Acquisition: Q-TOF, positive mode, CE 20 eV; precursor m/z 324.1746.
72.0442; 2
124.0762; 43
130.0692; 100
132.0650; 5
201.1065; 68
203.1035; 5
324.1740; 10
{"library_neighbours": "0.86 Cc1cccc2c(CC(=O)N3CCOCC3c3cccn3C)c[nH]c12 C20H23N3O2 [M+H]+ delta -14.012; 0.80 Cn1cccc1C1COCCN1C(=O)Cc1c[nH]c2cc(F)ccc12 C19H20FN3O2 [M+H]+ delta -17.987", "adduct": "[M+H]+", "formula": "C16H25N3O2S", "fragments": "201.1065 C9H17N2OS+; 130.0692 C6H12NS+; 124.0762 C7H10NO+", "smiles": "CC(C(=O)N1CCOCC1c1cccn1C)N1CCSCC1"}
